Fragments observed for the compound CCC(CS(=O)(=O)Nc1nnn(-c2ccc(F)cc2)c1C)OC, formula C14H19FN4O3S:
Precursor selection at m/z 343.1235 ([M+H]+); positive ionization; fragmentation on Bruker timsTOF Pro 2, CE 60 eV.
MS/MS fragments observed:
<5%: 101.0389 109.0452 147.0354
5-30%: 75.0232 148.0566 149.0507 150.0607 163.0673
>30%: 95.0296 122.0409 136.0567
Ion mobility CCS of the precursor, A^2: 177.0
